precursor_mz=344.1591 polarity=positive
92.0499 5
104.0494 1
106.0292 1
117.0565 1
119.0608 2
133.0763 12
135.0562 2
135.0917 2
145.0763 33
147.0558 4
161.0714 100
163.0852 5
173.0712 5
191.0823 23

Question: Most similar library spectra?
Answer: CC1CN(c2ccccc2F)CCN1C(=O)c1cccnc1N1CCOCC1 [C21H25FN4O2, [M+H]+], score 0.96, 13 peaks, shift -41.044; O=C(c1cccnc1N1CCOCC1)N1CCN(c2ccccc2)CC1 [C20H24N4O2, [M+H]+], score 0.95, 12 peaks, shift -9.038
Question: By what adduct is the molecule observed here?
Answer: [M+H]+
Question: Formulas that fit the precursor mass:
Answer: C16H20F3N3O2 (+3.1 ppm), C18H21N3O4 (-4.0 ppm), C13H27ClFN3O2S (+6.3 ppm); 51 CHNOPSFCl formulas within 10 ppm
Question: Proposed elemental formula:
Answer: C16H20F3N3O2
Question: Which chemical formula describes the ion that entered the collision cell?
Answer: C16H21F3N3O2+
Question: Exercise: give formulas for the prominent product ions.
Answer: 191.0823 C10H11N2O2+; 173.0712 C10H9N2O+; 161.0714 C9H9N2O+; 145.0763 C9H9N2+; 133.0763 C8H9N2+
Question: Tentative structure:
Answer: O=C(c1cccnc1N1CCOCC1)N1CCCC(C(F)(F)F)C1
Question: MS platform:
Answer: Bruker timsTOF Pro 2
Question: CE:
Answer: 40 eV
Question: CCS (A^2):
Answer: 173.6
